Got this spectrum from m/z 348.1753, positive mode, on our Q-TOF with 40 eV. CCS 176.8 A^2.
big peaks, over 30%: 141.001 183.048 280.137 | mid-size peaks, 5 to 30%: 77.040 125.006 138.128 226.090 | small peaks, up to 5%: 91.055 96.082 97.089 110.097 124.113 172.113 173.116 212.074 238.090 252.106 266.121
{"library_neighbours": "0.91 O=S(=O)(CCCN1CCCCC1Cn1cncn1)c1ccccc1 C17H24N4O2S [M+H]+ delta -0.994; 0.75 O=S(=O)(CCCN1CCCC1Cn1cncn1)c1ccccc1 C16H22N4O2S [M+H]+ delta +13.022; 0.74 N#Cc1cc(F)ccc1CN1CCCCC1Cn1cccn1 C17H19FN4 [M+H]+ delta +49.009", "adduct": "[M+H]+", "candidate_formulas": "C10H21F4N7O2 (-3.6 ppm), C18H25N3O2S (+3.7 ppm), C20H23F2NO2 (-4.8 ppm); 47 CHNOPSFCl formulas within 10 ppm", "formula": "C18H25N3O2S", "diagnostic_ions": "77.040 = phenyl", "groups": "sulfone, tertiary amine, benzene ring, piperidine, pyrazole", "smiles": "O=S(=O)(CCCN1CCCCC1Cn1cccn1)c1ccccc1"}
